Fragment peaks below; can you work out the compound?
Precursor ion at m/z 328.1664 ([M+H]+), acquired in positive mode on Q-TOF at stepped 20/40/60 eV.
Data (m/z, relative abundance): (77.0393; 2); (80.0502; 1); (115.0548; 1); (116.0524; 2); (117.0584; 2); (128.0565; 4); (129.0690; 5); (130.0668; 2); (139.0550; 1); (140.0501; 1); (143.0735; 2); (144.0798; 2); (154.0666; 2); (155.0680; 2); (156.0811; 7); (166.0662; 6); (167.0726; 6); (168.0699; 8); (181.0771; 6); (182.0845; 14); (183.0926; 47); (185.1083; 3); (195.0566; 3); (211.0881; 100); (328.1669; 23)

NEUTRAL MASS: 327.1583
PRECURSOR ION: C18H22N3O3+
FRAGMENTS: 211.0881 C13H11N2O+, 183.0926 C12H11N2+, 182.0845 C12H10N2+, 168.0699 C11H8N2+, 166.0662 C12H8N+
FORMULA: C18H21N3O3
RDBE: 10
GROUPS: amide; benzene ring; pyrazole
SMILES: O=C(NCC1CCOCO1)c1cnn(-c2ccccc2)c1C1CC1
NAME: 5-cyclopropyl-N-[(1,3-dioxan-4-yl)methyl]-1-phenyl-1H-pyrazole-4-carboxamide
